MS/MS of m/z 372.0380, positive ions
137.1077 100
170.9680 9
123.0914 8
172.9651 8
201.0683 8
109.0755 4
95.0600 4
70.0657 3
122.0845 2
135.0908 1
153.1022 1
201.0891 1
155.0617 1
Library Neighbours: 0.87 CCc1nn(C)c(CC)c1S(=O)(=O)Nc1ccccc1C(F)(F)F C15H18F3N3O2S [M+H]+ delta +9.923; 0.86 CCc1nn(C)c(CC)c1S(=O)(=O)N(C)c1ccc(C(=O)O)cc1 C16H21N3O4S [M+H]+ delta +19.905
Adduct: [M+H]+
Formula: C14H18BrN3O2S
Precursor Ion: C14H19BrN3O2S+
Fragments: 201.0683 C8H13N2O2S+; 170.9680 C6H6BrN+; 137.1077 C8H13N2+; 123.0914 C7H11N2+; 109.0755 C6H9N2+
Smiles: CCc1nn(C)c(CC)c1S(=O)(=O)Nc1ccc(Br)cc1
Instrument: Bruker timsTOF Pro 2
Collision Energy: 40 eV
Ccs: 176.2
